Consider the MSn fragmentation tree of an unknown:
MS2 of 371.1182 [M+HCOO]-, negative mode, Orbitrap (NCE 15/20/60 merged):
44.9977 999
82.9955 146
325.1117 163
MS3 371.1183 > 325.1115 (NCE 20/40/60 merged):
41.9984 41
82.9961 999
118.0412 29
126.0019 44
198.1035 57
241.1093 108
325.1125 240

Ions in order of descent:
C18H19N4O3S- -(CH2O2)-> C17H17N4OS-
Formula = C17H18N4OS
Smiles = N#Cc1cccnc1N1CCC(CNC(=O)c2cccs2)CC1
